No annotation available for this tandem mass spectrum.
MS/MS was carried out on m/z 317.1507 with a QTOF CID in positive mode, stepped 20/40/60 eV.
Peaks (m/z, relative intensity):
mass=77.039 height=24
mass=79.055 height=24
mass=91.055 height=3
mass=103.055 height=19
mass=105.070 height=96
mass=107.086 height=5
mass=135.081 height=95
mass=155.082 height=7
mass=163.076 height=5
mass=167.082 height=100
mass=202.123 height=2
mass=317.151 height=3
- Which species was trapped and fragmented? [M+H]+
- Exact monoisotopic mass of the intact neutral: 316.1423
- Which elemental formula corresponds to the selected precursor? C17H21N2O4+
- Peak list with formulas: 167.082 C8H11N2O2+; 135.081 C9H11O+; 105.070 C8H9+; 79.055 C6H7+; 77.039 C6H5+
- Formula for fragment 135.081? C9H11O+
- Neutral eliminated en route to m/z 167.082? C9H10O2
- Structurally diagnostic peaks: 77.039 = phenyl
- Proposed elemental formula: C17H20N2O4
- What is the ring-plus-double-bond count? 9
- What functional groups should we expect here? amide; imide; benzene ring
- Name: N-cyclopropyl-2-(2,5-dimethylphenoxy)-N-(2,5-dioxopyrrolidin-3-yl)acetamide
- SMILES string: c1cc(C)cc(OCC(=O)N(C2CC2)C2CC(=O)NC2=O)c1C
